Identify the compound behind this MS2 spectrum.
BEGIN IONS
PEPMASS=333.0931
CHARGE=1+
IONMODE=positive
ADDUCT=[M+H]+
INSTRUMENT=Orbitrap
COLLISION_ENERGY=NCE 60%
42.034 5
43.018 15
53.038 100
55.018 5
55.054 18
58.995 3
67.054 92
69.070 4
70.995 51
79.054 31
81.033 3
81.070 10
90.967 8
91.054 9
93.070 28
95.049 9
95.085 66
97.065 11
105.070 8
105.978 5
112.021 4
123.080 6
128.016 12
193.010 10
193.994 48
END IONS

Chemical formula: C13H20N2O4S2. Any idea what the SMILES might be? Cc1nc(S(=O)(=O)NC(=O)CCC2CCOCC2)sc1C.
